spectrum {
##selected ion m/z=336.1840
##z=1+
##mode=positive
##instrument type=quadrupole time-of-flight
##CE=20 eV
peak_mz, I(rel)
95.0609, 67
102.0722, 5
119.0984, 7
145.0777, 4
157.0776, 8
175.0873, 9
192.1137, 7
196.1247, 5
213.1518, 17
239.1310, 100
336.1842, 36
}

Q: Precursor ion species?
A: [M+H]+
Q: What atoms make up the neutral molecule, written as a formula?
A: C16H22FN5O2
Q: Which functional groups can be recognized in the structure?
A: tertiary amine, urea, pyrrolidine, furan, pyrazole
Q: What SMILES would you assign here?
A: Cn1nccc1CN1CC(F)CC1CNC(=O)NCc1ccoc1
